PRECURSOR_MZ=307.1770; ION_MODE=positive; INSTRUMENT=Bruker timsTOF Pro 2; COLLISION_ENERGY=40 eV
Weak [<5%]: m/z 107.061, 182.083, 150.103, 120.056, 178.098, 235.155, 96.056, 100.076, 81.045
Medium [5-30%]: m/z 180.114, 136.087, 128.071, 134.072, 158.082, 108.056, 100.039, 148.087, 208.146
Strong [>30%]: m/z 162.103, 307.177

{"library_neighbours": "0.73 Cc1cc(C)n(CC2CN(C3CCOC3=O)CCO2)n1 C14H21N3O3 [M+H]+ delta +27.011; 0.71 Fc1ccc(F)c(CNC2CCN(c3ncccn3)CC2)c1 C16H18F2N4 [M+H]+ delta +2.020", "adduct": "[M+H]+", "candidate_formulas": "C15H22N4O3 (+1.7 ppm), C12H23FN4O4 (-2.0 ppm), C15H30O2S2 (+3.3 ppm), C15H22F4N2 (-7.1 ppm); 15 CHNOPSFCl formulas within 10 ppm", "formula": "C15H22N4O3", "name": "3-(2-{[ethyl(pyridazin-3-yl)amino]methyl}morpholin-4-yl)oxolan-2-one", "smiles": "CCN(CC1CN(C2CCOC2=O)CCO1)c1cccnn1"}
